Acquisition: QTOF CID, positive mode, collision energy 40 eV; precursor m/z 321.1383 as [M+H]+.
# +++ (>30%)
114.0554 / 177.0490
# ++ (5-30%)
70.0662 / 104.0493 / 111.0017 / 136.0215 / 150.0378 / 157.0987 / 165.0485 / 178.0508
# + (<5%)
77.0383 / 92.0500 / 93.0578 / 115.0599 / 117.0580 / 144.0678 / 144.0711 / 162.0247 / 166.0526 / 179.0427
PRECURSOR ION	C15H21N4O2S+
FORMULA	C15H20N4O2S
GROUPS	tertiary amine, carbamate, imidazole, thiazole
SMILES	C1(c2nc3sccn3c2CN(C)CCN2CCOC2=O)CC1
